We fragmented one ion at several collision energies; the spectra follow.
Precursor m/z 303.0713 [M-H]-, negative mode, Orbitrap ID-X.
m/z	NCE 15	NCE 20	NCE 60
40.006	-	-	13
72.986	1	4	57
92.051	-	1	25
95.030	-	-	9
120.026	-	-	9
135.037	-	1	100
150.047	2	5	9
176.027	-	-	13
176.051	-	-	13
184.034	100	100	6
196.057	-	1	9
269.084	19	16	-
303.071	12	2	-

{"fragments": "184.034 C7H7FN3S-, 92.051 C6H6N-, 72.986 CHN2S-, 40.006 CN2-", "formula": "C14H13FN4OS", "smiles": "O=C(NNC(=S)Nc1ccc(F)cc1)Nc1ccccc1"}
